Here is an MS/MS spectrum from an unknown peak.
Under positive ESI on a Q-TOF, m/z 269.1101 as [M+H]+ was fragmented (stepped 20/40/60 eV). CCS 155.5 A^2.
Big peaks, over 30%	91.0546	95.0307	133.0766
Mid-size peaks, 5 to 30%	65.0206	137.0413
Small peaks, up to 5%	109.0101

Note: [M+H]+ assumed; M = 269.1101 - 1.0073 = 268.1028 Da.
Mass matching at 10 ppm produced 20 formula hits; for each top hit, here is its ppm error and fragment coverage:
C6H14F2N8S -0.7 ppm, 100%
C13H14F2N2O2 +1.8 ppm, 100%
C6H11F3N8O +7.6 ppm, 98%
Candidates C13H14F2N2O2 and C6H14F2N8S explain the spectrum equally; C13H14F2N2O2 is correct (+1.8 ppm, RDBE 7).
Annotated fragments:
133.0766 C8H9N2+, loss of C5H6F2O2
95.0307 C3H5F2O+, loss of C10H10N2O
91.0546 C7H7+, loss of C6H8F2N2O2
65.0206 C2H3F2+, loss of C11H12N2O2
The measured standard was 5-[2-(2,2-difluoroethoxy)ethyl]-3-(4-methylphenyl)-1,2,4-oxadiazole (C13H14F2N2O2), SMILES Cc1ccc(-c2noc(CCOCC(F)F)n2)cc1.
